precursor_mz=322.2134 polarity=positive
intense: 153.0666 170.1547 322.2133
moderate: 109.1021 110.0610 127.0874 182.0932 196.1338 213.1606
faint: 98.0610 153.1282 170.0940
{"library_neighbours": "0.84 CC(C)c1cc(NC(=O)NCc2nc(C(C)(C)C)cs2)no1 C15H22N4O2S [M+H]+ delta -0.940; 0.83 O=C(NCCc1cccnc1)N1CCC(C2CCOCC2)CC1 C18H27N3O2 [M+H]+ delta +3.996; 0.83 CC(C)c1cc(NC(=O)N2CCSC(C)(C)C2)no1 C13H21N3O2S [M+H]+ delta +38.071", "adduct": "[M+H]+", "candidate_formulas": "C17H27N3O3 (+2.7 ppm), C12H28ClN7O (+5.4 ppm), C17H27F4N (-5.7 ppm), C12H25F2N7O (-8.5 ppm); 15 CHNOPSFCl formulas within 10 ppm", "formula": "C17H27N3O3", "groups": "urea", "smiles": "Cc1cc(CCNC(=O)N2CC3(CCOCC3)C2C(C)C)on1", "instrument": "Bruker timsTOF Pro 2", "collision_energy": "20 eV", "ccs": "176.8"}
